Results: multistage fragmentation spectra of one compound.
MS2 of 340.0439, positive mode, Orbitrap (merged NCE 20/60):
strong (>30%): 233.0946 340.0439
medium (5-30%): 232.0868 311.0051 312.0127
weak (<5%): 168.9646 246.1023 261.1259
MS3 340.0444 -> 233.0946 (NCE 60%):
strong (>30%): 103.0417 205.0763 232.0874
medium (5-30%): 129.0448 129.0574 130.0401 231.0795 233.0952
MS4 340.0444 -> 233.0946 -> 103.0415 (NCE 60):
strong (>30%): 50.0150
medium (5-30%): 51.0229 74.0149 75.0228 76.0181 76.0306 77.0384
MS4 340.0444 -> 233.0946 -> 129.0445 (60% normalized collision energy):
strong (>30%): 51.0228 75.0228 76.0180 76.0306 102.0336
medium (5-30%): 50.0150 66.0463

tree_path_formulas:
C17H15BrN3+ -(C2H4Br)-> C15H11N3+
1. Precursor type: [M+H]+
2. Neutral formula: C17H14BrN3
3. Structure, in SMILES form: CCn1c2ccccc2n2cc(-c3ccc(Br)cc3)nc12
